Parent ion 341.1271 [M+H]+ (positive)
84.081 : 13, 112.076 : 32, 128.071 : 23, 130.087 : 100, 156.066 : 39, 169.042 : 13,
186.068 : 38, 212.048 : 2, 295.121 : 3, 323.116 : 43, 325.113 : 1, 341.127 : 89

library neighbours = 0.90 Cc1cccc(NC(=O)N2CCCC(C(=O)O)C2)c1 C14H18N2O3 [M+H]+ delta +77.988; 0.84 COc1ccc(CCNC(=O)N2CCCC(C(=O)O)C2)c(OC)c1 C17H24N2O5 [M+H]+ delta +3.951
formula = C16H21ClN2O4
diagnostic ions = 84.081 = tetrahydropyridinium (piperidine type)
groups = carboxylic acid; methoxy; urea; benzene ring; piperidine; aryl chloride
smiles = COc1cc(CCNC(=O)N2CCCC(C(=O)O)C2)ccc1Cl
instrument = Bruker timsTOF Pro 2
collision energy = 20 eV
ccs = 167.1
